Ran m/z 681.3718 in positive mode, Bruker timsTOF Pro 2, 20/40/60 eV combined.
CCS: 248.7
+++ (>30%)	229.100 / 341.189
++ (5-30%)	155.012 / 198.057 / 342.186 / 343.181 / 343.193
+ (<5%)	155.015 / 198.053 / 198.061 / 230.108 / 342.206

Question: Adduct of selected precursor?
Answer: [2M+H]+
Question: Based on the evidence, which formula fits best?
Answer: C17H28N2O3S
Question: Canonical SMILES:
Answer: CN(Cc1cccc(S(=O)(=O)N(C)C)c1)C1(CO)CCCCC1
